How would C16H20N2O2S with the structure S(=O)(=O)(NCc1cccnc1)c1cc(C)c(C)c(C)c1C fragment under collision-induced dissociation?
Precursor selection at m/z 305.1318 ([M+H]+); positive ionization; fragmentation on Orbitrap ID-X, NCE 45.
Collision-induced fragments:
m/z 79.0414 [322] C5H5N+; 80.0493 [41] C5H6N+; 92.0492 [124] C6H6N+; 93.0570 [29] C6H7N+; 107.0602 [1000] C6H7N2+; 108.0680 [451] C6H8N2+; 119.0854 [57] C9H11+; 133.1010 [314] C10H13+; 134.1088 [165] C10H14+; 135.1166 [31] C10H15+; 151.1115 [47]; 305.1323 [297] C16H21N2O2S+
